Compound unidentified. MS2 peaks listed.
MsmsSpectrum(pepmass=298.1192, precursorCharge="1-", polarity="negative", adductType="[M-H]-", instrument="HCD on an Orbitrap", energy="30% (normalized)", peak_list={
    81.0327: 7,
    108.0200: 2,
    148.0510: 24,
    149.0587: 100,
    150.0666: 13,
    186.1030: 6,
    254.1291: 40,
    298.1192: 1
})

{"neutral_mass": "299.1270", "precursor_ion": "C16H16N3O3-", "fragments": "254.1291 C15H16N3O-; 150.0666 C7H8N3O-; 149.0587 C7H7N3O-; 148.0510 C7H6N3O-; 81.0327 C3H3N3-", "neutral_losses": "CO2 (carbon dioxide) to 254.1291", "formula": "C16H17N3O3", "rdbe": "10", "groups": "carboxylic acid, amide, benzene ring, pyrazole", "smiles": "CC(c1ccccc1)n1ccc(NC(=O)C2(C(=O)O)CC2)n1"}
